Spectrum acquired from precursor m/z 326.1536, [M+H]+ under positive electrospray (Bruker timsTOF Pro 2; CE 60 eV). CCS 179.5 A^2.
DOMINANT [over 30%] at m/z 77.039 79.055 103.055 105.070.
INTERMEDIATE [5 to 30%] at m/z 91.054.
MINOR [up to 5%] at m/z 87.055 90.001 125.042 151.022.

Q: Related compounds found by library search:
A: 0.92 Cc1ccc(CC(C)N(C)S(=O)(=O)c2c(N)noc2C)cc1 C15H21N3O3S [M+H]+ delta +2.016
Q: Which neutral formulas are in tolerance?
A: C15H23N3O3S (+1.0 ppm), C15H21ClFN5 (-1.9 ppm), C10H24ClN7OS (+3.6 ppm), C11H23N3O8 (-6.7 ppm), C7H19F4N7O3 (-6.8 ppm); 36 CHNOPSFCl formulas within 10 ppm
Q: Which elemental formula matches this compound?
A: C15H23N3O3S
Q: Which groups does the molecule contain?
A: sulfonamide; urea; benzene ring
Q: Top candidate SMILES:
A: Cc1ccc(C)c(S(=O)(=O)NCCNC(=O)NCC2CC2)c1
